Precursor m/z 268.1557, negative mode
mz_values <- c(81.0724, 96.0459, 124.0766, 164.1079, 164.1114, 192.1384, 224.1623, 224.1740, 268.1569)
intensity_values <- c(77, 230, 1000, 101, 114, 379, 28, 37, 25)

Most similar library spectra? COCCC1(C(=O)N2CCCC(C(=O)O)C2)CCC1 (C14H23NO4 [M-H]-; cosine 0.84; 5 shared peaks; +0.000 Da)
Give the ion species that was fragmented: [M-H]-
What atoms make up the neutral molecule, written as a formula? C14H23NO4
Degrees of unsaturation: 4
Structure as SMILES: COCCC1(C(=O)N2CCC(C)(C(=O)O)C2)CCC1
MS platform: Bruker timsTOF Pro 2
Collision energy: 40 eV
Collision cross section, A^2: 164.8
